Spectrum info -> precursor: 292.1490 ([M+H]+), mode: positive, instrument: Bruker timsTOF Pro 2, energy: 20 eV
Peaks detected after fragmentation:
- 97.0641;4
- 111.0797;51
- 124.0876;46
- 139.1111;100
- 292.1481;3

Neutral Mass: 291.1405
Precursor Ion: C15H22N3OS+
Fragments: 124.0876 C6H10N3+
Formula: C15H21N3OS
Rdbe: 7
Groups: benzene ring
Smiles: CCCn1c(C)nnc1CS(=O)c1cc(C)ccc1C
